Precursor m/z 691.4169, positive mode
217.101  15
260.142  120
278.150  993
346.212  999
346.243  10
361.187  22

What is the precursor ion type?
[2M+H]+
What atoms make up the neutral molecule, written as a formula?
C19H27N3O3
Fragment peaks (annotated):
346.212 C19H28N3O3+, 278.150 C14H20N3O3+
Functional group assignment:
urea; pyridine; piperidine
Identify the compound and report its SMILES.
O=C(NCCOC1CCCC1)N1CC2CC(C1)c1cccc(=O)n1C2
MS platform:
Bruker timsTOF Pro 2
Which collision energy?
40 eV
CCS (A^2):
258.6
